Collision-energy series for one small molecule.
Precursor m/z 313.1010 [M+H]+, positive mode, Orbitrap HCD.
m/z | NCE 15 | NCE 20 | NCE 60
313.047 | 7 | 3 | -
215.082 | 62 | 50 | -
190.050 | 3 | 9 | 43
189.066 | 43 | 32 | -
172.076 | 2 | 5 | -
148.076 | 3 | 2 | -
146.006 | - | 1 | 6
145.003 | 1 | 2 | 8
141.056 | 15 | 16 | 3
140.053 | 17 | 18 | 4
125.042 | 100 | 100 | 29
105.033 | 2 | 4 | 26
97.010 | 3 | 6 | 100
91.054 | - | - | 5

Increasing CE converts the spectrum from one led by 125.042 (C7H9S+) to one led by 97.010 (C5H5S+).
For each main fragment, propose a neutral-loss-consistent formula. 215.082 C12H11N2O2+, 189.066 C10H9N2O2+, 140.053 C7H10NS+, 125.042 C7H9S+, 97.010 C5H5S+. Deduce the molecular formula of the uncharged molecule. C17H16N2O2S. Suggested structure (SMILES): CC(Cc1cccs1)NC(=O)c1cc(-c2ccccc2)on1.
